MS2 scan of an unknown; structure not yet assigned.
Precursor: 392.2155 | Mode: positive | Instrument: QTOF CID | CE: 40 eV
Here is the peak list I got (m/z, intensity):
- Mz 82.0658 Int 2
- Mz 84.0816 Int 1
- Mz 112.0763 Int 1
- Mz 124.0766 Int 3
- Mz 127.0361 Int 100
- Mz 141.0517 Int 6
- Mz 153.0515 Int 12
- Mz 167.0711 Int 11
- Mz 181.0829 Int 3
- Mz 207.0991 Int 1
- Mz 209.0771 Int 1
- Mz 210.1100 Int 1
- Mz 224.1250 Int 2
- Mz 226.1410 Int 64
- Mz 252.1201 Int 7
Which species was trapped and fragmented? [M+H]+
Based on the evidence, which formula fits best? C21H27F2N3O2
Groups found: urea, benzene ring, piperidine, aryl fluoride
What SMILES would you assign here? Cc1noc(C)c1CCNC(=O)N1CCC(CCc2ccc(F)cc2F)CC1
